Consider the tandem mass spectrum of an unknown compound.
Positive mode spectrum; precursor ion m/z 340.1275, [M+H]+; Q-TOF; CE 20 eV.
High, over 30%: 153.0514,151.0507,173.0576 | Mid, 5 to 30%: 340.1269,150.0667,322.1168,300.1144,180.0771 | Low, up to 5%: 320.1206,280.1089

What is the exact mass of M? 339.1195
Can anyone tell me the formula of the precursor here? C16H17F3N3O2+
Main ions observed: 173.0576 C9H8F3+, 153.0514 C9H7F2+, 151.0507 C7H7N2O2+
Peak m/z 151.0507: C7H7N2O2+
Loss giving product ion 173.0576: C7H9N3O2
Which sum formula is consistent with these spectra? C16H16F3N3O2
Rings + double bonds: 9
Groups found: amide; benzene ring; trifluoromethyl
Annotation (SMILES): Cc1n[nH]c(=O)c(C(=O)NCCc2ccc(C(F)(F)F)cc2)c1C
